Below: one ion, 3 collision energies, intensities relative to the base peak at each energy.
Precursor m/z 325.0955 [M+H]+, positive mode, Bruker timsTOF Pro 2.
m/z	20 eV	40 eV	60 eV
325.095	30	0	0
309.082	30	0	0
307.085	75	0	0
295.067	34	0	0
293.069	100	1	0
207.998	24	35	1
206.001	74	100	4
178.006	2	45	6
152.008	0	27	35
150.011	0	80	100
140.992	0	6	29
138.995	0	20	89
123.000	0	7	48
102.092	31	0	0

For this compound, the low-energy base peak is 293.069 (C14H14ClN2O3+) and the high-energy base peak is 150.011 (C8H5ClN+).
formula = C15H17ClN2O4
smiles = O(C)CC(O)CN(C)C(=O)c1ncoc1-c1ccccc1Cl
name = 5-(2-chlorophenyl)-N-(2-hydroxy-3-methoxypropyl)-N-methyl-1,3-oxazole-4-carboxamide
